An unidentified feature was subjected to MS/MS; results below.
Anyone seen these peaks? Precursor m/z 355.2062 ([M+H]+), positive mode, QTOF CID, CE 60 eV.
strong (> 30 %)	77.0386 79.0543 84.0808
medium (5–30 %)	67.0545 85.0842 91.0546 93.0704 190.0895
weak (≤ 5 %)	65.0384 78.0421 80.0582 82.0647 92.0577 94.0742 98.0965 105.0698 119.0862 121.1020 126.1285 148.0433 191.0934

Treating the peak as [M+H]+ leaves a neutral of 355.2062 - 1.0073 = 354.1989 Da.
Formula: C18H30N2O3S, +3.4 ppm, RDBE 5 (one of 40 candidates at 10 ppm).
Here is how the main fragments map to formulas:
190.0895 C8H16NO2S+, loss of C10H15NO
148.0433 C5H10NO2S+, loss of C13H21NO
121.1020 C9H13+, loss of C9H18N2O3S
93.0704 C7H9+, loss of C11H22N2O3S
91.0546 C7H7+, loss of C11H24N2O3S
84.0808 C5H10N+, loss of C13H21NO3S; tetrahydropyridinium (piperidine type)
79.0543 C6H7+, loss of C12H24N2O3S
77.0386 C6H5+, loss of C12H26N2O3S
67.0545 C5H7+, loss of C13H24N2O3S
Result: 1-cyclopropyl-2-[1-(propane-1-sulfonyl)piperidine-2-carbonyl]-2-azaspiro[3.3]heptane | C18H30N2O3S | CCCS(=O)(=O)N1CCCCC1C(=O)N1CC2(CCC2)C1C1CC1
